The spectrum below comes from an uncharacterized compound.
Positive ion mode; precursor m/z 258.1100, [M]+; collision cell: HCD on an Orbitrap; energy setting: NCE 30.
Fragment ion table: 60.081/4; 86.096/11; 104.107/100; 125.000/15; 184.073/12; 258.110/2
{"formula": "C8H21NO6P+", "class": "Lipids and lipid-like molecules > Glycerophospholipids > Glycerophosphocholines", "np_class": "Fatty acids > Glycerophospholipids", "groups": "alcohol, quaternary ammonium, phosphate", "smiles": "C[N+](C)(C)CCOP(=O)(O)OCC(O)CO", "name": "Choline Alfoscerate"}
